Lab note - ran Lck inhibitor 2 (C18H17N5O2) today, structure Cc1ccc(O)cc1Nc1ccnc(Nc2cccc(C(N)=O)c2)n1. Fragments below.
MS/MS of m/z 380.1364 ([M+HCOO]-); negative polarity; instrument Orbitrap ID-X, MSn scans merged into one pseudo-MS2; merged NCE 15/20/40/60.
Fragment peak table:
(41.9982 5) [CNO-] (44.9977 52) (65.0142 19) (120.0453 18) [C7H6NO-] (122.0609 73) [C7H8NO-] (146.0722 5)
(160.0513 6) (172.0878 2) [C10H10N3-] (229.0723 3) (240.1134 2) (316.1189 3) [C18H14N5O-] (334.1293 100) [C18H16N5O2-]
